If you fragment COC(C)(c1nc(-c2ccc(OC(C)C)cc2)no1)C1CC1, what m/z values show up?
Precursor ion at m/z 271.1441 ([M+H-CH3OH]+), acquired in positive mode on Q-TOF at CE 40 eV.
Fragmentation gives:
133.0405 100
161.0356 32
160.0765 14
95.0499 5
173.0717 5
93.0344 5
185.0719 4
203.0820 4
